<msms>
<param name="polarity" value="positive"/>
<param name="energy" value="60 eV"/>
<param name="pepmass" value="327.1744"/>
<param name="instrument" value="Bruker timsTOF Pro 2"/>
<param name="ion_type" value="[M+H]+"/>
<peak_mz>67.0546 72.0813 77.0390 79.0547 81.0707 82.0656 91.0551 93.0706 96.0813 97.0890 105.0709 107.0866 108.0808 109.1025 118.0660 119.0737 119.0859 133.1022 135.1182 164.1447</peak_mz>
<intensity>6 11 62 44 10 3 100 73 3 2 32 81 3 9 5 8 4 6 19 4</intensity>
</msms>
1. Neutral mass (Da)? 326.1664
2. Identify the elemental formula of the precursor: C16H27N2O3S+
3. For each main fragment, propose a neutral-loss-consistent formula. 135.1182 C10H15+, 107.0866 C8H11+, 105.0709 C8H9+, 93.0706 C7H9+, 91.0551 C7H7+, 79.0547 C6H7+, 77.0390 C6H5+, 72.0813 C4H10N+
4. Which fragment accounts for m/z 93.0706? C7H9+
5. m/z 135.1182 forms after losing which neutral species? C6H12N2O3S
6. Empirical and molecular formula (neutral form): C16H26N2O3S
7. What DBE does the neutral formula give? 5
8. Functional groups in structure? amide, sulfonamide
9. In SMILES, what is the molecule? CN(C(=O)CN1C2CC3CCC2(CS1(=O)=O)C3(C)C)C1CC1
